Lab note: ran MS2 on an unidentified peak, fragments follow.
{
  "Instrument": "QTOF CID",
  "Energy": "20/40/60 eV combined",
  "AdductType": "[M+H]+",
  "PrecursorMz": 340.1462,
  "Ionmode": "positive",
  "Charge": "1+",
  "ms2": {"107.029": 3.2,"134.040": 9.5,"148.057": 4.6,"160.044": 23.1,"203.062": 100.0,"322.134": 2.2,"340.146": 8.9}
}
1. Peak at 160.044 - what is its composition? C9H5FN2+
2. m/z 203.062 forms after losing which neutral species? C8H11NO
3. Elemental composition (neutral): C19H18FN3O2
4. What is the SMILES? CCOc1ccc(NC(=O)c2cc(C)n(-c3ccc(F)cc3)n2)cc1
